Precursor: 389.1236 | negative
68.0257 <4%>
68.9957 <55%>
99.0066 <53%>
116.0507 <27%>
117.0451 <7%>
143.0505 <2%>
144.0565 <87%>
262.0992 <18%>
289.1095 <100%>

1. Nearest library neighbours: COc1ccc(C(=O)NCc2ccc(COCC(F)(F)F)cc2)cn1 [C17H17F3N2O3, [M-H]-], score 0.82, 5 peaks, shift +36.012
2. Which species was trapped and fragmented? [M-H]-
3. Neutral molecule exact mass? 390.1304
4. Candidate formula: C19H17F3N4O2
5. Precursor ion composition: C19H16F3N4O2-
6. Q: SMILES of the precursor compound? O=C(NCc1ccc(COCC(F)(F)F)cc1)c1ccc(-n2cncn2)cc1
7. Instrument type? Bruker timsTOF Pro 2
8. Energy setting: 40 eV
9. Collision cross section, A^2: 201.1
